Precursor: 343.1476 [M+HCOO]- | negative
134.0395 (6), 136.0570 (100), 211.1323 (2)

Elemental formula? C15H20F2N2O2. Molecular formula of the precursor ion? C16H21F2N2O4-. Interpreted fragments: 136.0570 C8H7FN-; 134.0395 C8H5FN-. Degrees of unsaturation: 6. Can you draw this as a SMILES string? O=C(NCc1ccc(C(F)F)cc1)NCC1CCC(O)C1. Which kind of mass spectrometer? Bruker timsTOF Pro 2. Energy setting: 40 eV. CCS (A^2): 181.7.
